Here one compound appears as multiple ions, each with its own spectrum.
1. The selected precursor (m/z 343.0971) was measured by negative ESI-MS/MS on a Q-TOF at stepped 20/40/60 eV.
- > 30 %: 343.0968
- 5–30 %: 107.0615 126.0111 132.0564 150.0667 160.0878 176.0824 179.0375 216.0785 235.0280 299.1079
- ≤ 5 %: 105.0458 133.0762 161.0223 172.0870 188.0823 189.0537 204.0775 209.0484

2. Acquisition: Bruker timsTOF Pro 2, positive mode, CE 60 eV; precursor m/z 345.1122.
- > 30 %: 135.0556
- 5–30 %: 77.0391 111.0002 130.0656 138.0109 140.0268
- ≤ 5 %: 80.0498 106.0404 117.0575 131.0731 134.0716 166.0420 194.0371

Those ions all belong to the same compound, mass 344.1044 from 343.0971 as [M-H]-, 344.1049 from 345.1122 as [M+H]+.
Molecular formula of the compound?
C17H17ClN4O2
Note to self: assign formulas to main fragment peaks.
from the [M-H]- precursor, 299.1079 C16H16ClN4-, 235.0280 C11H8ClN2O2-, 176.0824 C9H10N3O-, 150.0667 C7H8N3O-, 132.0564 C7H6N3-
Canonical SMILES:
C1CC(NC(=O)c2n[nH]c3c2CCC3)C(=O)N1c1cccc(Cl)c1
